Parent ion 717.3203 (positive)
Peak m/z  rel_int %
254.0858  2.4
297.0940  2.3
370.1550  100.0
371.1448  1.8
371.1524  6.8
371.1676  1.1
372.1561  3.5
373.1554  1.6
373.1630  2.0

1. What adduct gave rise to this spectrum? [2M+Na]+
2. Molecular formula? C18H25N3O2S
3. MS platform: Bruker timsTOF Pro 2
4. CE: 40 eV
5. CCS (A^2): 264.9
